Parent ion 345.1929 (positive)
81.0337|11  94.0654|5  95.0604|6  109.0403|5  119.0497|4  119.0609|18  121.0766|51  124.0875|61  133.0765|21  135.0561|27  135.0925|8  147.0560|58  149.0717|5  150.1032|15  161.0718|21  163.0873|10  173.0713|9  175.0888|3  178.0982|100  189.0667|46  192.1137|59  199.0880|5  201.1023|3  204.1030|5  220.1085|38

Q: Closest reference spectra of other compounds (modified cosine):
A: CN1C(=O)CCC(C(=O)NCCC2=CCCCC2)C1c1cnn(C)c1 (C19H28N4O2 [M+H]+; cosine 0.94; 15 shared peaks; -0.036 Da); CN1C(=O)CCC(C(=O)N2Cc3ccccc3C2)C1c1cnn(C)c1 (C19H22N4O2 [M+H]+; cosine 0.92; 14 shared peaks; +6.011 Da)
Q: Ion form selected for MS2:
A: [M+H]+
Q: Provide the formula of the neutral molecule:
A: C18H24N4O3
Q: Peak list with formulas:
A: 220.1085 C11H14N3O2+; 192.1137 C10H14N3O+; 189.0667 C10H9N2O2+; 178.0982 C9H12N3O+; 147.0560 C8H7N2O+; 135.0561 C7H7N2O+; 124.0875 C6H10N3+; 121.0766 C7H9N2+
Q: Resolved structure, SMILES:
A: CCN(Cc1ccoc1)C(=O)C1CCC(=O)N(C)C1c1cnn(C)c1
Q: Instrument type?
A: Bruker timsTOF Pro 2
Q: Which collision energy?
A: 40 eV
Q: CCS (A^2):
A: 180.5
